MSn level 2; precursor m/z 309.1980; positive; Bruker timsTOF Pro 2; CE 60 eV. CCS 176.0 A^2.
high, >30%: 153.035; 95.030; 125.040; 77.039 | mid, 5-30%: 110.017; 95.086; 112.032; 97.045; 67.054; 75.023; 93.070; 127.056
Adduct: [M+H]+
Neutral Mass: 308.1900
Formula: C17H25FN2O2
Groups: amide; methoxy; tertiary amine; benzene ring; aryl fluoride
Smiles: c1(OC)ccc(C(=O)NCC2(N(C)C)CCCCC2)cc1F
